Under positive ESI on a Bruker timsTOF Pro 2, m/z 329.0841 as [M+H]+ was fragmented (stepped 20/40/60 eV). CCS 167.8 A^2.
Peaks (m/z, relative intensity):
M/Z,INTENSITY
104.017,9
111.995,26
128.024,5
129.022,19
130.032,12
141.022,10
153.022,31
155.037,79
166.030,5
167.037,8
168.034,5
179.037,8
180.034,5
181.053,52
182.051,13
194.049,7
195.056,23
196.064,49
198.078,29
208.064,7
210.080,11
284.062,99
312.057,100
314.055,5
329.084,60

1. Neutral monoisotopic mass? 328.0761
2. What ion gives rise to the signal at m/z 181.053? C9H10ClN2+
3. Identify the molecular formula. C13H17ClN4O2S
4. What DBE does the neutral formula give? 7
5. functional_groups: amide; aniline nitrogen; thioether; pyridine; piperazine; aryl chloride
6. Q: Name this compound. 2-({2-[4-(4-chloropyridin-2-yl)piperazin-1-yl]-2-oxoethyl}sulfanyl)acetamide
7. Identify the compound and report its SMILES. NC(=O)CSCC(=O)N1CCN(c2cc(Cl)ccn2)CC1
